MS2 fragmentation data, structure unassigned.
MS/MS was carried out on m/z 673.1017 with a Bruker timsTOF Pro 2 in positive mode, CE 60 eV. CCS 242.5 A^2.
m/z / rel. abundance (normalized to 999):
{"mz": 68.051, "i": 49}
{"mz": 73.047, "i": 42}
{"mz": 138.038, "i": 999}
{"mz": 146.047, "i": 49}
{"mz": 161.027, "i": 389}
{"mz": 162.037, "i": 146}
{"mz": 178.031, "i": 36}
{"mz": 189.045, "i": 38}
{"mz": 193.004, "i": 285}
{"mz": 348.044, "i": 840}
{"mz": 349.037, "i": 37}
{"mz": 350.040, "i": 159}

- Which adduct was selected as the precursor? [2M+Na]+
- Deduce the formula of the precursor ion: C26H30N6NaO6S4+
- State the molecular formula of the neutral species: C13H15N3O3S2
- DBE: 8
- Which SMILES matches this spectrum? c1sc(C2CC2)nc1CS(=O)(=O)Cc1noc(C2CC2)n1
